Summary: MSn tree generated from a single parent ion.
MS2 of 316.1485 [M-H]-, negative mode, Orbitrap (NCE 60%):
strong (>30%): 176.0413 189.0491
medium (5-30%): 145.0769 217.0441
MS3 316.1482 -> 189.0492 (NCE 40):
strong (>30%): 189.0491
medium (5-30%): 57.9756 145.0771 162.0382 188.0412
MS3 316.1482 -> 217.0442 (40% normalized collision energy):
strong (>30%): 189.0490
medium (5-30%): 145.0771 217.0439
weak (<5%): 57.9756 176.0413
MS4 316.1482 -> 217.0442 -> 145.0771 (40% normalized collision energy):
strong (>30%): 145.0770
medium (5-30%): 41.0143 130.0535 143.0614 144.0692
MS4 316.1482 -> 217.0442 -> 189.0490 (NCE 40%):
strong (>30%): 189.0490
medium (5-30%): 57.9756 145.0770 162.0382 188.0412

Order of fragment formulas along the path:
C17H22N3OS- -(C7H13NO)-> C10H9N2S-
C17H22N3OS- -(C6H13N)-> C11H9N2OS- -(C2OS)-> C9H9N2-
C17H22N3OS- -(C6H13N)-> C11H9N2OS- -(CO)-> C10H9N2S-
- Which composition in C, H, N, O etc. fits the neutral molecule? C17H23N3OS
- Identify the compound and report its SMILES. Cc1cc2nc(SCC(=O)N3CCCCCC3)[nH]c2cc1C
